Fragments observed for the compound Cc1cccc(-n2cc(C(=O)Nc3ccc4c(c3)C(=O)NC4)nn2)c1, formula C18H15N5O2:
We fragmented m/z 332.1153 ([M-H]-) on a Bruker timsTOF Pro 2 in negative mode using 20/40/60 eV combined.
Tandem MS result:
>30%:
130.0661, 147.0565, 171.0562, 173.0355, 276.1148, 304.1095
5-30%:
129.0579, 186.0433
<5%:
118.0282, 128.0506, 132.0454, 158.0727, 169.0401, 212.0471, 213.0547, 233.1068
CCS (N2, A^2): 191.2
